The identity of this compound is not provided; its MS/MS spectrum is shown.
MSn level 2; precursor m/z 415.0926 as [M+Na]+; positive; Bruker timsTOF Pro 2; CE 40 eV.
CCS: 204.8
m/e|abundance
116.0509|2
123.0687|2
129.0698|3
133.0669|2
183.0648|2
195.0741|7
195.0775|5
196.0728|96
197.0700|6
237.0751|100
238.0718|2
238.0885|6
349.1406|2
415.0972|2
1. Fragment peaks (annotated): 237.0751 C11H10N4NaO+, 196.0728 C11H11NNaO+
2. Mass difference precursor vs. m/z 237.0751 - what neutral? C10H7ClO
3. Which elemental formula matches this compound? C21H17ClN4O2
4. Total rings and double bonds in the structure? 15
5. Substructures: amide, benzene ring, aryl chloride
6. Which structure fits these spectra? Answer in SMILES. Cn1cnnc1-c1cccc(NC(=O)COc2ccc(Cl)c3ccccc23)c1
